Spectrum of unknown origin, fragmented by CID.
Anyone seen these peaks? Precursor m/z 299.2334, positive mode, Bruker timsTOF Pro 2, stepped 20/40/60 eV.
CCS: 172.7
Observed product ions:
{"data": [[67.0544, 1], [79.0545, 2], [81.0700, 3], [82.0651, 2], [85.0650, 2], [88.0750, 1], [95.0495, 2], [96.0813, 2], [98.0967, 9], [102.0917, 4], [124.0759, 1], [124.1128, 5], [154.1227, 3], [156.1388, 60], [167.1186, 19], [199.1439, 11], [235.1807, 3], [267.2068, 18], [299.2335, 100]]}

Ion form [M+H]+; neutral M computed as 299.2334 - 1.0073 = 298.2261.
Mass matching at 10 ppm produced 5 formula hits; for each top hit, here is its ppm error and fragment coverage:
C16H30N2O3 +1.6 ppm, 98%
C14H27FN6 -6.7 ppm, 19%
C9H27FN8O2 +6.8 ppm, 24%
C16H30N2O3 is favoured by the fragmentation data (+1.6 ppm; RDBE 3).
Product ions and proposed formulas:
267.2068 C15H27N2O2+, loss of methanol (CH4O)
199.1439 C10H19N2O2+, loss of C6H12O
167.1186 C9H15N2O+, loss of C7H16O2
156.1388 C9H18NO+, loss of C7H13NO2
124.1128 C8H14N+, loss of C8H17NO3
102.0917 C5H12NO+, loss of C11H19NO2
98.0967 C6H12N+, loss of C10H19NO3
Substructure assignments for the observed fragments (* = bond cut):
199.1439 *C(=O)NCC1CCN(CCOC)CC1
156.1388 *CC1CCN(CCOC)CC1
124.1128 *CCN1CCC(C*)CC1
Final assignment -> 2-(1-methoxycyclobutyl)-N-{[1-(2-methoxyethyl)piperidin-4-yl]methyl}acetamide, C16H30N2O3, COCCN1CCC(CNC(=O)CC2(OC)CCC2)CC1
